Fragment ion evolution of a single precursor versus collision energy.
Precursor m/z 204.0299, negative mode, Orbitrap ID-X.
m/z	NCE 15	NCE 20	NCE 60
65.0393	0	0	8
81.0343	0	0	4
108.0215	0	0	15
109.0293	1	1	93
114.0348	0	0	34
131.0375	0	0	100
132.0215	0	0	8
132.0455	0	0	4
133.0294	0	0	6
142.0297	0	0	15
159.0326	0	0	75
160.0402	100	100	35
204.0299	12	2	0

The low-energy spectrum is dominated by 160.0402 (C9H6NO2-), the high-energy spectrum by 131.0375 (C8H5NO-).
{"adduct": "[M-H]-", "fragments": "160.0402 C9H6NO2-, 159.0326 C9H5NO2-, 142.0297 C9H4NO-, 131.0375 C8H5NO-, 114.0348 C8H4N-, 109.0293 C6H5O2-, 108.0215 C6H4O2-", "formula": "C10H7NO4", "class": "Phenylpropanoids and polyketides > Cinnamic acids and derivatives > Hydroxycinnamic acids and derivatives", "smiles": "N#CC(=Cc1ccc(O)c(O)c1)C(=O)O", "name": "AG 30"}
